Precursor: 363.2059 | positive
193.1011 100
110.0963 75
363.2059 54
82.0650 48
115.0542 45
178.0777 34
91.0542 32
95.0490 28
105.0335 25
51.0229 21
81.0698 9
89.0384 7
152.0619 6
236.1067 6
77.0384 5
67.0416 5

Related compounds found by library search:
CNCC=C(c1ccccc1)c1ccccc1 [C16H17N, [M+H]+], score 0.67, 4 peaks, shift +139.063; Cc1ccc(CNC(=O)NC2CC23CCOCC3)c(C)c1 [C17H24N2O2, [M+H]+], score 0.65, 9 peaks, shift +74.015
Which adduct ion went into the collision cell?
[M+H]+
Formula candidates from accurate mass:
C15H30N4O4S (-0.4 ppm), C23H26N2O2 (-2.2 ppm), C16H26N8S (-4.1 ppm); 21 CHNOPSFCl formulas within 5 ppm
What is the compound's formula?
C23H26N2O2
Structurally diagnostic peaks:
91.0542 = benzyl/tropylium; 77.0384 = phenyl
Class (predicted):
Tetrahydroisoquinolines / 1-phenyltetrahydroisoquinolines
Functional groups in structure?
tertiary amine, carbamate, benzene ring, piperidine
Structure, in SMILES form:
O=C(OC1CN2CCC1CC2)N1CCc2ccccc2C1c1ccccc1
What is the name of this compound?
Solifenacin
Instrument:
Orbitrap ID-X, MSn scans merged into one pseudo-MS2
Which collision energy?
stepped or merged NCE 20/40/45/60
